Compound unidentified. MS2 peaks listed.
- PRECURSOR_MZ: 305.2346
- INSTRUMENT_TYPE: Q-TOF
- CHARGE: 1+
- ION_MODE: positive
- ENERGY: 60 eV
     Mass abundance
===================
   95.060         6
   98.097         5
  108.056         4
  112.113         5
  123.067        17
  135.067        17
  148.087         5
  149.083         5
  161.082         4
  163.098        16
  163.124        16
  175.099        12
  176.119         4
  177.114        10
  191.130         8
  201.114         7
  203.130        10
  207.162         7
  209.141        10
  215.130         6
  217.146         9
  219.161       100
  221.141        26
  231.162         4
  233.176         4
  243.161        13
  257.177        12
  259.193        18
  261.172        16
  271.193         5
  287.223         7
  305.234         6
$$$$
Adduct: [M+H]+. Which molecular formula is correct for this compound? C17H28N4O. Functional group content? alcohol; aniline nitrogen; piperidine; pyrrolidine; pyrimidine. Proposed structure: CC1CC(C)CN(c2cc(N3CCC(C(C)O)C3)ncn2)C1. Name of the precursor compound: 1-{1-[6-(3,5-dimethylpiperidin-1-yl)pyrimidin-4-yl]pyrrolidin-3-yl}ethan-1-ol.
